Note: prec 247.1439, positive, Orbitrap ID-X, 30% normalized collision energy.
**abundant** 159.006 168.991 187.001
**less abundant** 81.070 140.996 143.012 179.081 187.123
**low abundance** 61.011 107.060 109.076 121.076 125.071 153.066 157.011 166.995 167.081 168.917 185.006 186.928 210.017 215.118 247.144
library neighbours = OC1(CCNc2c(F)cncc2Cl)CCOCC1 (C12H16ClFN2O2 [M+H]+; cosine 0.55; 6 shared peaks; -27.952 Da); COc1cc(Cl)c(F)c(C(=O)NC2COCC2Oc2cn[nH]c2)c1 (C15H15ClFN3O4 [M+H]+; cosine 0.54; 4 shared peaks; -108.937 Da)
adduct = [M+H-H2O]+
candidate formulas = C14H20N2O3 (-0.8 ppm), C8H21N6O2P (+3.1 ppm), C7H20N8OS (-3.4 ppm); 5 CHNOPSFCl formulas within 5 ppm
formula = C14H20N2O3
